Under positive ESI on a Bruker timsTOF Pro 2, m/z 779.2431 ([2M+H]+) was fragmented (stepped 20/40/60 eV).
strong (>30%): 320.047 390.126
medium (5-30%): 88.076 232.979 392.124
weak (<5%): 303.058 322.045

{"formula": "C16H24ClN3O4S", "smiles": "CCC(C)(C)NC(=O)c1ccc(NS(=O)(=O)N2CC(OC)C2)cc1Cl", "name": "2-chloro-4-{[(3-methoxyazetidin-1-yl)sulfonyl]amino}-N-(2-methylbutan-2-yl)benzamide"}
